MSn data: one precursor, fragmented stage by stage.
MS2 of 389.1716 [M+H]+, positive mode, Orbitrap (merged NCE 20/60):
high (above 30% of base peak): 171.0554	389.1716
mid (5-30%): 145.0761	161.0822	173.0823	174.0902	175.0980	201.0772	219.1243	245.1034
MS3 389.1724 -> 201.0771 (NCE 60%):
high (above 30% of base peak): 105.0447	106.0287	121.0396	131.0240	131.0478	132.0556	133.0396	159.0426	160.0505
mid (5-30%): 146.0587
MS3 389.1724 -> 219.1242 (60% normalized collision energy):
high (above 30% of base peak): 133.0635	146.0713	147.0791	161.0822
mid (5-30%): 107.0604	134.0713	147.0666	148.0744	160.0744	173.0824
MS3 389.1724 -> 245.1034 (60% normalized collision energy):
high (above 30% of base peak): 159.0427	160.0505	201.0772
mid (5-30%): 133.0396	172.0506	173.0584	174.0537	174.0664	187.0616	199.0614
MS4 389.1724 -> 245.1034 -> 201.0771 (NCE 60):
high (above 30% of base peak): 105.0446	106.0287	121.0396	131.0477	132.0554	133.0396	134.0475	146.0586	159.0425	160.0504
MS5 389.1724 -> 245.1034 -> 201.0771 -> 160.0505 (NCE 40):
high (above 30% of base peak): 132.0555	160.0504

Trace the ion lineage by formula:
C21H21N6O2+ -(C11H12N2O)-> C10H9N4O+
C21H21N6O2+ -(C10H6N2O)-> C11H15N4O+
C21H21N6O2+ -(C9H8N2)-> C12H13N4O2+ -(C2H4O)-> C10H9N4O+ -(C2H3N)-> C8H6N3O+
Deduce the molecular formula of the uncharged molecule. C21H20N6O2. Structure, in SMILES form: O=C(Nc1ccc2nc(N3CCOCC3)[nH]c2c1)c1cn[nH]c1-c1ccccc1. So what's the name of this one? N-[2-(morpholin-4-yl)-1H-1,3-benzodiazol-5-yl]-3-phenyl-1H-pyrazole-4-carboxamide.
